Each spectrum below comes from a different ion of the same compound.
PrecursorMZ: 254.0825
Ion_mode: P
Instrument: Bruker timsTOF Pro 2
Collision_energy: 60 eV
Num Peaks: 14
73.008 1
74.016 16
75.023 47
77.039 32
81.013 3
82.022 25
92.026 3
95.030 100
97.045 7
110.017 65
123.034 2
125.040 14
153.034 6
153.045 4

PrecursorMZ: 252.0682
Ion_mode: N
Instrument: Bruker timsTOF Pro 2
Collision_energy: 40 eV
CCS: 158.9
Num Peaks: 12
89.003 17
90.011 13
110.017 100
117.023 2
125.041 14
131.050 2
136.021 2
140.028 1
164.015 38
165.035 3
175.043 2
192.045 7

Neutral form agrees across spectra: 253.0752 from 254.0825 as [M+H]+; 253.0755 from 252.0682 as [M-H]-.
FORMULA	C12H12FNO4
FRAGMENTS	from the [M+H]+ precursor, 110.017 C6H3FO+, 95.030 C6H4F+, 82.022 C5H3F+, 75.023 C6H3+, 74.016 C6H2+
NAME	1-(4-fluoro-3-methoxybenzamido)cyclopropane-1-carboxylic acid
SMILES	COc1cc(C(=O)NC2(C(=O)O)CC2)ccc1F
